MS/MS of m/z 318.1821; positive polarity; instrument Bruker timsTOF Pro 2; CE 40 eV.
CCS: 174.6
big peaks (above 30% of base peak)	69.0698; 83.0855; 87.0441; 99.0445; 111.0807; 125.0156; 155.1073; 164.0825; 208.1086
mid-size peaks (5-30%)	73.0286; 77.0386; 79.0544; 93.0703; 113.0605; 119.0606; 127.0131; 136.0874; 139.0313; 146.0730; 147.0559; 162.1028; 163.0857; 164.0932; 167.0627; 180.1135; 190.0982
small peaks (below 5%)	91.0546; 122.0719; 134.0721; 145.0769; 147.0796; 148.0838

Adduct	[M+H]+
Neutral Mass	317.1739
Candidate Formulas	C17H23N3O3 (+2.8 ppm), C15H25F2N3S (+3.5 ppm), C12H24ClN7O (+5.5 ppm), C10H20FN9O2 (+7.6 ppm); 23 CHNOPSFCl formulas within 10 ppm
Formula	C17H23N3O3
Groups	amide; alcohol; furan; pyrazole
Smiles	n1c(-c2ccoc2C)cc(NC(=O)C(C)CC(=C)C)n1CCO
